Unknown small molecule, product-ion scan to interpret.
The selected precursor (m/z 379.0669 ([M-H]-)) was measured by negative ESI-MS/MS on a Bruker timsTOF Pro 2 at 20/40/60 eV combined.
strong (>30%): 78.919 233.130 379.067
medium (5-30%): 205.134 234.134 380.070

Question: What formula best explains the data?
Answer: C17H21BrN2O3
Question: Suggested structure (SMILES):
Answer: o1c(Br)ccc1C(=O)NCC(=O)NC12CC3CC(CC(C3)C1)C2
